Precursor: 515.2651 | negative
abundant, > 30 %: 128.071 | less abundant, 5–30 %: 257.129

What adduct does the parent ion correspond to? [2M-H]-. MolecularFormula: C15H18N2O2. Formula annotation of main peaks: 257.129 C15H17N2O2-, 128.071 C6H10NO2-. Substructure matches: carboxylic acid; tertiary amine; benzene ring; indole. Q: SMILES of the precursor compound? C(=O)(O)C1CC1CN(C)Cc1ccc2cc[nH]c2c1. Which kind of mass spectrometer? Bruker timsTOF Pro 2. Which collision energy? 60 eV. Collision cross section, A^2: 226.8.
